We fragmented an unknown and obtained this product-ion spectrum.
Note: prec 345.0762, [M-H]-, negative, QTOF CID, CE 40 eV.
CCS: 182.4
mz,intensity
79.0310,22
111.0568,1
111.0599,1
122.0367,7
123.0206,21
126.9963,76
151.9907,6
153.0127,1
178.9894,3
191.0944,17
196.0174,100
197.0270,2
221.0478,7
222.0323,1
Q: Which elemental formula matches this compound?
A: C16H15ClN4O3
Q: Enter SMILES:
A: O=C(c1cnccn1)N1CCN(C(=O)c2cc(Cl)ccc2O)CC1
